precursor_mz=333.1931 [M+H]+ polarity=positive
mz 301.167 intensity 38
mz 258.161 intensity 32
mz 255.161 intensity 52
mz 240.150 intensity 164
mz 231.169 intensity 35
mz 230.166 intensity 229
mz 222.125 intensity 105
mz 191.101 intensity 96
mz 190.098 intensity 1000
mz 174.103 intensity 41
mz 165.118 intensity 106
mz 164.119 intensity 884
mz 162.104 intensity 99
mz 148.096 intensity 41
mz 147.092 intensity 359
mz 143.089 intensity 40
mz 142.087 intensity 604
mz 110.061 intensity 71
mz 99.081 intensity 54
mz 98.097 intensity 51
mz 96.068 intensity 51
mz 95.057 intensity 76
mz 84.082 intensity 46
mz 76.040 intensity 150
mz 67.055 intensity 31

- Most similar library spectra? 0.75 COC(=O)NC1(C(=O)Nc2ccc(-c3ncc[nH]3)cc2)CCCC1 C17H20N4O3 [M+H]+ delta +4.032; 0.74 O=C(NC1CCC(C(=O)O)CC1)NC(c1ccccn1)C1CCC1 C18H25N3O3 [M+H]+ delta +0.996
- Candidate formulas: C15H29N2O4P (-2.0 ppm), C9H26ClFN8O2 (+2.1 ppm), C16H29ClN2O3 (-2.5 ppm), C17H24N4O3 (+3.0 ppm), C10H21FN10O2 (+7.6 ppm); 24 CHNOPSFCl formulas within 10 ppm
- what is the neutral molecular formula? C17H24N4O3
- Annotated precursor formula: C17H25N4O3+
- Substructure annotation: amide; methoxy; carbamate; pyridine; pyrrolidine
- Suggested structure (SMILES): c1cc(N2CCCC2)cnc1NC(=O)C1(NC(=O)OC)CCCC1
- Instrument: Bruker timsTOF Pro 2
- Energy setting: 40 eV
- Collision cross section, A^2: 184.0
